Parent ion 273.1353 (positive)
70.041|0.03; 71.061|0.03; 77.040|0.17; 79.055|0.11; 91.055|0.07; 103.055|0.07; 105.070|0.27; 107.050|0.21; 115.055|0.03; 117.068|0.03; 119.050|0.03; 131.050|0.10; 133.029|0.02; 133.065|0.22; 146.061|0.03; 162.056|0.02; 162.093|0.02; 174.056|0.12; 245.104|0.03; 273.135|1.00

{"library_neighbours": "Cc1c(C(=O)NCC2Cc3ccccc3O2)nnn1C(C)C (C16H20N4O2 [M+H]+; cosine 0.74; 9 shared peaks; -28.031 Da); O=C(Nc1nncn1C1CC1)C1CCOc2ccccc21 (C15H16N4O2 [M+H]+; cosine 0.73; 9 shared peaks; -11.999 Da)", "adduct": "[M+H]+", "neutral_mass": "272.1273", "formula": "C14H16N4O2", "fragments": "174.056 C10H8NO2+; 133.065 C9H9O+; 107.050 C7H7O+; 105.070 C8H9+; 77.040 C6H5+", "groups": "amide, benzene ring", "smiles": "n1cc(C(=O)NCC2Cc3ccccc3O2)n(CC)n1", "instrument": "Bruker timsTOF Pro 2", "collision_energy": "20/40/60 eV combined", "ccs": "161.0"}
